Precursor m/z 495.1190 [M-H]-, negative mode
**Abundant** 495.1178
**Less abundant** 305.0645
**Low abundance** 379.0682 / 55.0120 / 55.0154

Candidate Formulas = C22H21FN8OS2 (-0.2 ppm), C19H30FN2O6PS2 (-0.8 ppm), C24H16F4N6O2 (-1.6 ppm), C14H26ClF5N2O9 (+3.2 ppm), C23H23F3N2O5S (-3.4 ppm); 243 CHNOPSFCl formulas within 5 ppm
Formula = C24H16F4N6O2
Smiles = Cc1c(NC(=O)c2cc(C(N)=O)nc3cc(F)ccc23)c(C(F)(F)F)nn1Cc1ccc(C#N)cc1
Instrument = Orbitrap ID-X
Collision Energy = NCE 20
